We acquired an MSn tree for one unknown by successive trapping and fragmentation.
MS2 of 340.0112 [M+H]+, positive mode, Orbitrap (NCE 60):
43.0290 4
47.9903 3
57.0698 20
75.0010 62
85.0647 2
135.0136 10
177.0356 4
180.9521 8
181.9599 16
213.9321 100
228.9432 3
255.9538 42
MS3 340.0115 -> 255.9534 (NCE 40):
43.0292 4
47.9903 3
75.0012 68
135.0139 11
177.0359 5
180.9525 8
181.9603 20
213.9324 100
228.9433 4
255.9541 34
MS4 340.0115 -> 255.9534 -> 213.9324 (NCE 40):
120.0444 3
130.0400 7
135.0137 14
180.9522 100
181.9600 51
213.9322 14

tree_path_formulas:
C13H15BrN3OS+ -(C5H8O)-> C8H7BrN3S+ -(CH2N2)-> C7H5BrNS+
Q: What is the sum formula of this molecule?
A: C13H14BrN3OS
Q: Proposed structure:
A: CC(C)CC(=O)Nc1nc(-c2ccc(Br)cc2)ns1
